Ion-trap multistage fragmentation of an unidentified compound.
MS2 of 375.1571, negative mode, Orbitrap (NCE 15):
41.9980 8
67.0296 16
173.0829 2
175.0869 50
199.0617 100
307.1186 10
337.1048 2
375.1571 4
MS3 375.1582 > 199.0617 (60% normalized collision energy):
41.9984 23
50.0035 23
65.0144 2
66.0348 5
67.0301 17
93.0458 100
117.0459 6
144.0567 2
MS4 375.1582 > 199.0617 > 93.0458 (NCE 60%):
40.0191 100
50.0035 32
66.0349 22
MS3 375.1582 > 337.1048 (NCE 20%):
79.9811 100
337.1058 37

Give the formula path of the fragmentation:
C20H19N6O2- -(C10H12N2O)-> C10H7N4O-
Precursor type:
[M-H]-
Formula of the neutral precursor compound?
C20H20N6O2
Structure, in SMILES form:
O=C(NCc1cccnc1-n1ccnc1)Nc1cccc(C(=O)NC2CC2)c1
